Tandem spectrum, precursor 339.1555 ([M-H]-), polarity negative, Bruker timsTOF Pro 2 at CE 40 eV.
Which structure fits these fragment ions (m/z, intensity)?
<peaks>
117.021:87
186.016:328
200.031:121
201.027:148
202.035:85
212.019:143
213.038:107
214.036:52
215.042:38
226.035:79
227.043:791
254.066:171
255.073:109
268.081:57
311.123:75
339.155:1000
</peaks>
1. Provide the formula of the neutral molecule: C15H19F3N6
2. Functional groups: tertiary amine; aniline nitrogen; pyrrolidine; imidazole; pyrimidine; trifluoromethyl
3. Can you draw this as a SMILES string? FC(F)(F)c1nc(N2CCCC2CN2CCCC2)c2nc[nH]c2n1
4. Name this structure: 6-{2-[(pyrrolidin-1-yl)methyl]pyrrolidin-1-yl}-2-(trifluoromethyl)-9H-purine
